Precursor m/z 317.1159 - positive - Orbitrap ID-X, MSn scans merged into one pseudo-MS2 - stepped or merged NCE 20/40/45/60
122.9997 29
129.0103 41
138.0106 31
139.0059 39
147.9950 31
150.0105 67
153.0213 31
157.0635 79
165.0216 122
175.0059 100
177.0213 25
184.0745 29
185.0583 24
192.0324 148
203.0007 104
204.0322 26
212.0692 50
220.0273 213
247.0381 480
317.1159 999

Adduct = [M+H]+
Neutral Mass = 316.1091
Candidate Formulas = C16H17ClN4O (-1.5 ppm), C19H18F2S (-3.5 ppm), C13H17F5O3 (-3.7 ppm), C9H13F5N6O (+4.8 ppm); 31 CHNOPSFCl formulas within 5 ppm
Formula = C16H17ClN4O
Fragments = 247.0381 C11H8ClN4O+; 212.0692 C11H8N4O+
Smiles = CC(C)CCn1cnc2c(cnn2-c2cccc(Cl)c2)c1=O
